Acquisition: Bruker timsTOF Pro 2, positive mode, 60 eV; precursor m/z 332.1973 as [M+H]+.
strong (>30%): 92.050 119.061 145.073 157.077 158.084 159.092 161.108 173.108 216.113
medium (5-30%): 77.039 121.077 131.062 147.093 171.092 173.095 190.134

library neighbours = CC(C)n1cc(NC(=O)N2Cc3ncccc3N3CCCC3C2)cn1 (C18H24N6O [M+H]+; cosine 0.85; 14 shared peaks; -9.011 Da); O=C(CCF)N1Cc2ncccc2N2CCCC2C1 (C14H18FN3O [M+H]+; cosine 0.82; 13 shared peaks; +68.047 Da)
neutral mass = 331.1896
candidate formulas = C18H25N3O3 (+1.3 ppm), C16H27F2N3S (+2.0 ppm), C16H24F3N3O (+8.7 ppm), C14H21N9O (+9.4 ppm), C10H26FN5O6 (+10.0 ppm); 24 CHNOPSFCl formulas within 10 ppm
formula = C18H25N3O3
fragments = 216.113 C12H14N3O+, 173.108 C11H13N2+, 161.108 C10H13N2+, 159.092 C10H11N2+, 158.084 C10H10N2+, 145.073 C6H11NO3+, 119.061 C7H7N2+, 92.050 C6H6N+
smiles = O=C(CC1(O)CCOCC1)N1Cc2ncccc2N2CCCC2C1
name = 2-(4-hydroxyoxan-4-yl)-1-[(6S)-2,8,11-triazatricyclo[8.4.0.0,2,6]tetradeca-1(14),10,12-trien-8-yl]ethan-1-one
